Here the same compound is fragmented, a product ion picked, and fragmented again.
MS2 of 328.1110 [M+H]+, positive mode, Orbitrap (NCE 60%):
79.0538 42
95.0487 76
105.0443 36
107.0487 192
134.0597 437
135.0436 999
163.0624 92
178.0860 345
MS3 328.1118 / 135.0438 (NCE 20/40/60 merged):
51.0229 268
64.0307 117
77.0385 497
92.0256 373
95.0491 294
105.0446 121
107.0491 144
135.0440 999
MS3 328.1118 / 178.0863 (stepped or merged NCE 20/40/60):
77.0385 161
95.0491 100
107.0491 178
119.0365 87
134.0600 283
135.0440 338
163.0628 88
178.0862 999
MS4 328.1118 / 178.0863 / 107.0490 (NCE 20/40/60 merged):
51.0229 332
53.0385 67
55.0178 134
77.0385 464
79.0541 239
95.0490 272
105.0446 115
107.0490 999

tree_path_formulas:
C17H18N3O2S+, minus C9H11N3S gives C8H7O2+
C17H18N3O2S+, minus C7H6N2S gives C10H12NO2+, minus C3H5NO gives C7H7O+
1. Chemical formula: C17H17N3O2S
2. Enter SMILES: COc1ccccc1C(=O)NCCn1ccc(-c2cccs2)n1
